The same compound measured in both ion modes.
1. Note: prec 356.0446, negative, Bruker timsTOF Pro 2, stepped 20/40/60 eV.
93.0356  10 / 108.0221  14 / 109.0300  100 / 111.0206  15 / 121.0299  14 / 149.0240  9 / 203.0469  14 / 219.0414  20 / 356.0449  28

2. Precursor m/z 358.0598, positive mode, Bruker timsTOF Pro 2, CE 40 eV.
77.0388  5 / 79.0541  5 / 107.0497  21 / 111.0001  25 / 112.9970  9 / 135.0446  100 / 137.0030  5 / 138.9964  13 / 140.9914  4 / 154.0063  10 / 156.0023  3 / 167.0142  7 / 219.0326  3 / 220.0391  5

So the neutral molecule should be 357.0519 from 356.0446 as [M-H]-, 357.0525 from 358.0598 as [M+H]+.
Question: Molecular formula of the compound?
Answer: C17H12ClN3O4
Question: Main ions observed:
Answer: from the [M+H]+ precursor, 135.0446 C8H7O2+; 111.0001 C6H4Cl+; 107.0497 C7H7O+; 79.0541 C6H7+; 77.0388 C6H5+
Question: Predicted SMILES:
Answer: O=C(Nc1nonc1-c1ccc(Cl)cc1)C1COc2ccccc2O1
